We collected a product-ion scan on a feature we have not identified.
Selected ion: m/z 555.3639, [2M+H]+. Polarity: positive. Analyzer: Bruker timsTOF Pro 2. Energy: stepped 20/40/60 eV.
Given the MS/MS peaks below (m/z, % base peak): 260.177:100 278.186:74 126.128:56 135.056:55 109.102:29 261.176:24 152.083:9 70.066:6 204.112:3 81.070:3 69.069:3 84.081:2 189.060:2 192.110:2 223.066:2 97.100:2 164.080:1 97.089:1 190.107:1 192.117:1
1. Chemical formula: C15H23N3O2
2. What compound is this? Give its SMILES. CC(C)C(O)C1(CNC(=O)NCc2cccnc2)CC1
